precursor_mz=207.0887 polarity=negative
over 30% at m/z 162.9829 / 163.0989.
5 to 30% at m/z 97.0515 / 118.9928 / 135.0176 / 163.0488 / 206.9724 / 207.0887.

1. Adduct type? [M-H]-
2. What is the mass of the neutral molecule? 208.0960
3. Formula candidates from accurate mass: C9H12N4O2 (-0.2 ppm), C9H20OS2 (+2.0 ppm)
4. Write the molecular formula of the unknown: C9H12N4O2
5. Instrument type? Orbitrap ID-X
6. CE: NCE 20
